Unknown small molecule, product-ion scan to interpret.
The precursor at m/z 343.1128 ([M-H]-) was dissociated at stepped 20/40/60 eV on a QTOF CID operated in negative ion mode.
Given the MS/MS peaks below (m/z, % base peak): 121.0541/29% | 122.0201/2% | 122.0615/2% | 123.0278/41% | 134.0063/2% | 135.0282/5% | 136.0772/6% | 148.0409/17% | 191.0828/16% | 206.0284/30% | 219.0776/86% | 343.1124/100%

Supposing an [M-H]- ion, M works out to 343.1128 + 1.0073 = 344.1201 Da.
Got 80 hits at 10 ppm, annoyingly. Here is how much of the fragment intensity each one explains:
C15H21FN2O4S -1.5 ppm, 99%
C18H20N2O3S +1.8 ppm, 99%
C13H21ClN6OS +4.3 ppm, 92%
C12H21N6O2PS +4.8 ppm, 99%
Fragment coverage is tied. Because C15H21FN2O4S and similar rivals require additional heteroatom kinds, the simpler C18H20N2O3S is chosen (+1.8 ppm; RDBE 10).
Product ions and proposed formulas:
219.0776 C11H11N2O3-, loss of C7H8S
206.0284 C10H8NO2S-, loss of C8H11NO
191.0828 C10H11N2O2-, loss of C8H8OS
148.0409 C8H6NO2-, loss of C10H13NOS
136.0772 C8H10NO-, loss of C10H9NO2S
123.0278 C7H7S-, loss of C11H12N2O3
121.0541 C7H7NO-, loss of C11H12NO2S
Q: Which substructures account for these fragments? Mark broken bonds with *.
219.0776 *C(=O)NCC(=O)Nc1cc(C)ccc1OC
206.0284 *C(=O)CNC(=O)c1cc2c(s1)CCC2
191.0828 *NCC(=O)Nc1cc(C)ccc1OC
136.0772 *Nc1cc(C)ccc1OC
Answer: C18H20N2O3S, COc1ccc(C)cc1NC(=O)CNC(=O)c1cc2c(s1)CCC2
